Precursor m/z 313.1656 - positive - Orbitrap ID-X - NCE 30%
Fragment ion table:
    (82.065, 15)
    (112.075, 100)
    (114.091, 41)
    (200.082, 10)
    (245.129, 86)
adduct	[M+H]+
formula	C17H20N4O2
fragments	245.129 C14H17N2O2+; 200.082 C11H10N3O+; 114.091 C6H12NO+; 112.075 C6H10NO+; 82.065 C5H8N+
rdbe	10
groups	urea; benzene ring; morpholine; pyrrolidine; pyrazole
smiles	O=C(Nc1cccc(Cn2cccn2)c1)N1C2CCC1COC2
